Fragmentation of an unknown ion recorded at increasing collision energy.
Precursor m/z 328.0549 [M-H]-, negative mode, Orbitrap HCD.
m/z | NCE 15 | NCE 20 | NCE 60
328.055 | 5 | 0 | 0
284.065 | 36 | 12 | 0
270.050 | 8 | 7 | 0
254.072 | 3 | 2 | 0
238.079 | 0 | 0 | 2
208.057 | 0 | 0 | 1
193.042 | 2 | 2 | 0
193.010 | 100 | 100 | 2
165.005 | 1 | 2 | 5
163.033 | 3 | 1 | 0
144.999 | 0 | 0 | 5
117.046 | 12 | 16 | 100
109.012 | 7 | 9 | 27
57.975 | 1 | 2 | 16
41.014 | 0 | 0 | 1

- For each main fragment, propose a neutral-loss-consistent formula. 284.065 C15H11FN3S-
- what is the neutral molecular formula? C16H12FN3O2S
- Which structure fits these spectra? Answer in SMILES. O=C(O)CSc1nnc(-c2ccc(F)cc2)n1-c1ccccc1
